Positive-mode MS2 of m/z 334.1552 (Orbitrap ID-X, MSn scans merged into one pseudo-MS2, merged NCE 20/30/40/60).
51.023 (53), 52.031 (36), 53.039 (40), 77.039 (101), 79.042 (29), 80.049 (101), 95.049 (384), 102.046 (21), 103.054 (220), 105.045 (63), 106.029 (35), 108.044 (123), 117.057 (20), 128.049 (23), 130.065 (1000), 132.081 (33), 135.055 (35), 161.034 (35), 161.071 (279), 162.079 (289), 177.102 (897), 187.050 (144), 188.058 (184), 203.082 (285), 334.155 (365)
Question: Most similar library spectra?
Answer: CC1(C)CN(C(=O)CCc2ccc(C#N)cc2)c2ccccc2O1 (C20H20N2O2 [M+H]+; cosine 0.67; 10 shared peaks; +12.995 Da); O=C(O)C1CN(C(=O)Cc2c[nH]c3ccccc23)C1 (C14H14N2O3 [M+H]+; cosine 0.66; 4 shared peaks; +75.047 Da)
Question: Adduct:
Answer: [M+H]+
Question: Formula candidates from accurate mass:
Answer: C20H19N3O2 (+0.6 ppm), C9H24FN5O5S (-0.9 ppm), C10H25F2N5OS2 (+3.2 ppm), C18H24NO3P (-4.4 ppm); 24 CHNOPSFCl formulas within 5 ppm
Question: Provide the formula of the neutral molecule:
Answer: C20H19N3O2
Question: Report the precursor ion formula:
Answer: C20H20N3O2+
Question: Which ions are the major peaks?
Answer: 203.082 C11H11N2O2+; 177.102 C10H13N2O+; 162.079 C9H10N2O+; 161.071 C9H9N2O+; 130.065 C9H8N+
Question: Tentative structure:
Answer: CC(C)c1nc2cc(NC(=O)Cc3c[nH]c4ccccc34)ccc2o1
